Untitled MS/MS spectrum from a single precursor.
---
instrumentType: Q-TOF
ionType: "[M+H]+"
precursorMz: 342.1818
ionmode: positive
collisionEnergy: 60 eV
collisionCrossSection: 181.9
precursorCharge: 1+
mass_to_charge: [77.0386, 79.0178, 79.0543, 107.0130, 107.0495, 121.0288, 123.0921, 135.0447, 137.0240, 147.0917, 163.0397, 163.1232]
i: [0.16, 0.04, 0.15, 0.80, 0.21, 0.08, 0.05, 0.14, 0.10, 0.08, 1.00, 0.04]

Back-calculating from [M+H]+, 342.1818 - 1.0073 yields a neutral mass of 341.1745 Da.
Mass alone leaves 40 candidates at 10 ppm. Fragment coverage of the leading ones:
C12H23N9OS -0.3 ppm, 100%
C16H24FN3O4 -1.6 ppm, 100%
C19H23N3O3 +1.7 ppm, 100%
C14H24ClN7O +4.2 ppm, 100%
C13H24N7O2P +4.7 ppm, 100%
Rather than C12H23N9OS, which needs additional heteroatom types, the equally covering C19H23N3O3 is selected (+1.7 ppm, RDBE 10).
Subformula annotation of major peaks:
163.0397 C9H7O3+, loss of C10H17N3
107.0495 C7H7O+, loss of C12H17N3O2
107.0130 C6H3O2+, loss of C13H21N3O
79.0543 C6H7+, loss of C13H17N3O3
77.0386 C6H5+, loss of C13H19N3O3; phenyl
So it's c1(C2CCCN2C(=O)c2cccc3c2OCCO3)c(C)nn(C)c1C, which fits C19H23N3O3.
